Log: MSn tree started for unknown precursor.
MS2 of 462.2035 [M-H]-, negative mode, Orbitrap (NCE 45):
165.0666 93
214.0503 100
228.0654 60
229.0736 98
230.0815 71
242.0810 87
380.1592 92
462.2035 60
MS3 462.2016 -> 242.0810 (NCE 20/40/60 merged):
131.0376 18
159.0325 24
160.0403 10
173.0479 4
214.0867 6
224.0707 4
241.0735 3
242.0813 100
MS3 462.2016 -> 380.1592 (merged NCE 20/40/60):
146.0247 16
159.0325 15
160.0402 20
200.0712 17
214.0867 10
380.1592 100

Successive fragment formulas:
C26H28N3O5- -(C12H16N2O2)-> C14H12NO3-
C26H28N3O5- -(C5H6O)-> C21H22N3O4-
1. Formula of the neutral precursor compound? C26H29N3O5
2. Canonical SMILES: CC1(C)C=Cc2c(ccc3c2[N+]([O-])=C2C3(O)CC34NC(=O)C5(CCCN5C3=O)CC4C2(C)C)O1
3. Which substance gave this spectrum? (-)-Notoamide U
4. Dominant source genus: Aspergillus
